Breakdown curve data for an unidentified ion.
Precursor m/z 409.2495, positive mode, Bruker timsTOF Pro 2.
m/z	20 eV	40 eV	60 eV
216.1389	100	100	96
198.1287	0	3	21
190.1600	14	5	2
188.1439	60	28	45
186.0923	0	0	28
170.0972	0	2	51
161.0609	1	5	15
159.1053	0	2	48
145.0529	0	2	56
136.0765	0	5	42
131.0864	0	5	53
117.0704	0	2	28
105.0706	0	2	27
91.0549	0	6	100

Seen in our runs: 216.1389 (C14H18NO+) tops the low-energy scan, 91.0549 (C7H7+) tops the high-energy scan.
Identify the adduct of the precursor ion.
[M+H]+
Peak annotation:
216.1389 C14H18NO+; 198.1287 C14H16N+; 190.1600 C13H20N+; 188.1439 C13H18N+; 186.0923 C12H12NO+; 170.0972 C12H12N+; 161.0609 C10H9O2+; 159.1053 C11H13N+
Which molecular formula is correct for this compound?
C25H32N2O3
Structure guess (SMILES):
CCC(c1ccccc1)C1CCCN1C(=O)CC(NC(C)=O)c1ccc(OC)cc1
What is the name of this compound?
N-[1-(4-methoxyphenyl)-3-oxo-3-[2-(1-phenylpropyl)pyrrolidin-1-yl]propyl]acetamide
